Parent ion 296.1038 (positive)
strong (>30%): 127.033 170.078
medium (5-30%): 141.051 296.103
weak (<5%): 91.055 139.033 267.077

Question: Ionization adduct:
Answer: [M+H]+
Question: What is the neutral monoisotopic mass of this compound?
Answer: 295.0955
Question: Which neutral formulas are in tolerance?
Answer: C9H19ClN5O2P (+0.1 ppm), C16H13N3O3 (+2.8 ppm), C14H15F2N3S (+3.6 ppm), C10H14N7O2P (+6.3 ppm); 35 CHNOPSFCl formulas within 10 ppm
Question: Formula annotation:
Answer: C14H15F2N3S
Question: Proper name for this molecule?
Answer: [(5-cyclopropyl-1,3,4-thiadiazol-2-yl)methyl](2,2-difluoro-1-phenylethyl)amine
Question: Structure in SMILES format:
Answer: FC(F)C(NCc1nnc(C2CC2)s1)c1ccccc1
Question: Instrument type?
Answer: Bruker timsTOF Pro 2
Question: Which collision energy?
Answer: 20 eV
